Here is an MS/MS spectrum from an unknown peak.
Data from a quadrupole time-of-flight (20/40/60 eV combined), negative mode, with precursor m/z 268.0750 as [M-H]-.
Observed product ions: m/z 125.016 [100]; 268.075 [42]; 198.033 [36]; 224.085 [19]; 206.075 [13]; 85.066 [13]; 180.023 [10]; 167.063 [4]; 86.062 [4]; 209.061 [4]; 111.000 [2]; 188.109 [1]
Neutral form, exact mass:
269.0819
Elemental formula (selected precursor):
C13H15ClNO3-
Composition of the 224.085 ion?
C12H15ClNO-
Top-ranked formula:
C13H16ClNO3
Ring/double-bond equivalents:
6
Write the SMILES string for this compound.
CC(C)C(=O)N(CC(=O)O)Cc1ccc(Cl)cc1
Exam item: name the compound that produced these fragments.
2-{N-[(4-chlorophenyl)methyl]-2-methylpropanamido}acetic acid
